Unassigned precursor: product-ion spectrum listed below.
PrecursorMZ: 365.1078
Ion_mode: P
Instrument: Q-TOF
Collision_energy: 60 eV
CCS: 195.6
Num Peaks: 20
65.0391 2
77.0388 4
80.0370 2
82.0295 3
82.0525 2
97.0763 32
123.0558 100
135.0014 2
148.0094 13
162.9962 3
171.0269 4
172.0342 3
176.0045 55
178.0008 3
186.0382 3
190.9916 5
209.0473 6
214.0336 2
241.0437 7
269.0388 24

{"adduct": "[M+H]+", "fragments": "176.0045 C8H4N2OS+; 123.0558 C6H7N2O+; 97.0763 C5H9N2+", "diagnostic_ions": "77.0388 = phenyl", "formula": "C19H16N4O2S", "smiles": "Cc1cc(C(=O)Nc2nc3ccc(Oc4ccccc4)cc3s2)n(C)n1"}
